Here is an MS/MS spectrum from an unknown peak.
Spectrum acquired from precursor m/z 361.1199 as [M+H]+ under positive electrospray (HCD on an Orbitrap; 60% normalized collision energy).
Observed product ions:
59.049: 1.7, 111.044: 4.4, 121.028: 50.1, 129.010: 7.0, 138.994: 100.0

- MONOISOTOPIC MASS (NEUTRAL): 360.1128
- Interpreted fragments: 138.994 C7H4ClO+, 121.028 C7H5O2+, 111.044 C6H7O2+
- Give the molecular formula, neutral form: C20H21ClO4
- What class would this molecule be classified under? Benzene and substituted derivatives / Benzophenones
- Give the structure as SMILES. CC(C)OC(=O)C(C)(C)Oc1ccc(C(=O)c2ccc(Cl)cc2)cc1
- What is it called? fenofibrate
